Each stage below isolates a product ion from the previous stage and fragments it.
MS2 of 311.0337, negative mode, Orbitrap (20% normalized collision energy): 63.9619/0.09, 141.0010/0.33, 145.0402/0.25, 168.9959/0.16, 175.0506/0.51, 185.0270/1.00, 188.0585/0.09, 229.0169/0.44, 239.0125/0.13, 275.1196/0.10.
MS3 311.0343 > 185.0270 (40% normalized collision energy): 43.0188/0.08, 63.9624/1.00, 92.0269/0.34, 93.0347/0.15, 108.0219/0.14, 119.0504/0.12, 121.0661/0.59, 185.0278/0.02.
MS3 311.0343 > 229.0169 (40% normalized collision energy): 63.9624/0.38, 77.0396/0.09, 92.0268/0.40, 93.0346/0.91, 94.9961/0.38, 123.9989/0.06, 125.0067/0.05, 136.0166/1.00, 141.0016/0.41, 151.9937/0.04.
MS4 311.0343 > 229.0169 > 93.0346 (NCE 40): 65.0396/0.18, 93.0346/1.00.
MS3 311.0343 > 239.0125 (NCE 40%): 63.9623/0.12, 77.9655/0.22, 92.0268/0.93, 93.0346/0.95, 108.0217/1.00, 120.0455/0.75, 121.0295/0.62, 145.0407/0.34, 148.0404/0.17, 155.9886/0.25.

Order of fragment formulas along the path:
C12H11N2O6S- -(C4H2N2O3)-> C8H9O3S-
C12H11N2O6S- -(C3H2N2O)-> C9H9O5S- -(C3H4O4S)-> C6H5O-
C12H11N2O6S- -(C3H4O2)-> C9H7N2O4S-
{"adduct": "[M-H]-", "formula": "C12H12N2O6S", "smiles": "OC(=O)c1cc(S(=O)(=O)Nc2cnoc2)ccc1OCC"}
